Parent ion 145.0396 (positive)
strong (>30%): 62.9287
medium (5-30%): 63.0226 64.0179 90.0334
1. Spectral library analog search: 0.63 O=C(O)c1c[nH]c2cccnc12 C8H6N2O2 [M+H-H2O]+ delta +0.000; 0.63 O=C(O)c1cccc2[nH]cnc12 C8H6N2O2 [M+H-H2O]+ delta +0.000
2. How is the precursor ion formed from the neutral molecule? [M+H-H2O]+
3. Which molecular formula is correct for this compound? C8H6N2O2
4. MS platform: Orbitrap ID-X
5. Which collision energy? 60% (normalized)
